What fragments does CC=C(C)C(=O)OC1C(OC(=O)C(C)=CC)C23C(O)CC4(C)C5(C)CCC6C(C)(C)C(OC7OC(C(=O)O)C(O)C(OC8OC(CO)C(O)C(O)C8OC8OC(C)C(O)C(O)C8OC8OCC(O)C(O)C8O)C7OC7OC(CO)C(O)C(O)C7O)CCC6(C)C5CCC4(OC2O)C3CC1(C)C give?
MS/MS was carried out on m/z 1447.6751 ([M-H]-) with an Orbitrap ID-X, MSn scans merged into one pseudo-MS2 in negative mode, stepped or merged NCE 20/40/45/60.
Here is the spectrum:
ms2:
  - mz: 71.0135
    intensity: 72
    label: "C3H3O2-"
  - mz: 73.0292
    intensity: 31
    label: "C3H5O2-"
  - mz: 85.0293
    intensity: 41
    label: "C4H5O2-"
  - mz: 86.0009
    intensity: 67
    label: "C3H2O3-"
  - mz: 87.0086
    intensity: 86
    label: "C3H3O3-"
  - mz: 89.0242
    intensity: 29
    label: "C3H5O3-"
  - mz: 95.0136
    intensity: 21
    label: "C5H3O2-"
  - mz: 99.0449
    intensity: 100
    label: "C5H7O2-"
  - mz: 101.0240
    intensity: 26
    label: "C4H5O3-"
  - mz: 113.0243
    intensity: 42
    label: "C5H5O3-"
  - mz: 115.0398
    intensity: 64
    label: "C5H7O3-"
  - mz: 131.0346
    intensity: 82
    label: "C5H7O4-"
  - mz: 143.0347
    intensity: 68
    label: "C6H7O4-"
  - mz: 145.0503
    intensity: 25
    label: "C6H9O4-"
  - mz: 191.0557
    intensity: 23
    label: "C7H11O6-"
  - mz: 205.0711
    intensity: 58
    label: "C8H13O6-"
